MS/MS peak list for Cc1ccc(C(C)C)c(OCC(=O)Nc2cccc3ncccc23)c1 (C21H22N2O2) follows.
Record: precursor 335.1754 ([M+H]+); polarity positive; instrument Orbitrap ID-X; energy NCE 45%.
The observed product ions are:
143.0728=5.5 C10H9N+;
145.0758=8.0 C9H9N2+;
157.0759=7.4 C10H9N2+;
185.0709=100.0 C11H9N2O+;
335.1755=2.0 C21H23N2O2+
